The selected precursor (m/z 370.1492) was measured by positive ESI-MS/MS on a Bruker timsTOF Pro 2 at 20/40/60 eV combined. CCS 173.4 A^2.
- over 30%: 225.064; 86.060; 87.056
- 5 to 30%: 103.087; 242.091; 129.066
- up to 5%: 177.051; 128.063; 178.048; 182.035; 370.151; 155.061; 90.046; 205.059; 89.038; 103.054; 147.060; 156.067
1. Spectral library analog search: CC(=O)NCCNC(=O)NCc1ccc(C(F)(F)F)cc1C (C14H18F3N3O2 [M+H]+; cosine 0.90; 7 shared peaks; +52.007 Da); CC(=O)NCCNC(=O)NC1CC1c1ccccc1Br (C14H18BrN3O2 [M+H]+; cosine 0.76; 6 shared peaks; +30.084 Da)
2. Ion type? [M+H]+
3. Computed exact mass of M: 369.1413
4. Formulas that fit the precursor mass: C16H18F3N5O2 (+1.8 ppm), C10H20FN7O7 (+3.0 ppm), C15H24N5O2PS (+8.4 ppm); 79 CHNOPSFCl formulas within 10 ppm
5. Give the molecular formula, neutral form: C16H18F3N5O2
6. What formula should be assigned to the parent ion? C16H19F3N5O2+
7. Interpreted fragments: 242.091 C11H11F3N3+; 225.064 C11H8F3N2+; 129.066 C5H9N2O2+; 103.087 C4H11N2O+; 87.056 C3H7N2O+; 86.060 C4H8NO+
8. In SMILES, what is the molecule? CC(=O)NCCNC(=O)NCc1ccc(-n2ccc(C(F)(F)F)n2)cc1
